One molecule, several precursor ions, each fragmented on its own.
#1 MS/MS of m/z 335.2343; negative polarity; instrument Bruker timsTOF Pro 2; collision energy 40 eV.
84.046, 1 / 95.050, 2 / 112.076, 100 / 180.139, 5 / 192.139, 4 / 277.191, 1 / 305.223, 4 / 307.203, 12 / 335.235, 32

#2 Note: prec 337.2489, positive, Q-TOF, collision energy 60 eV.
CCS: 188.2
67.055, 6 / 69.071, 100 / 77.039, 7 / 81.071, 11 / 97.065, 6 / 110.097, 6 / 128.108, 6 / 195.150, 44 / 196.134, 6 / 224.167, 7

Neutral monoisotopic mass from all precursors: 336.2416 from 335.2343 as [M-H]-; 336.2416 from 337.2489 as [M+H]+.
Neutral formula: C19H32N2O3. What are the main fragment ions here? from the [M+H]+ precursor, 224.167 C13H22NO2+, 195.150 C11H19N2O+, 81.071 C6H9+, 77.039 C6H5+, 69.071 C5H9+. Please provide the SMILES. CC1(C(=O)NCC2(CNC(=O)C3(C)CCC3)CCOCC2)CCC1.
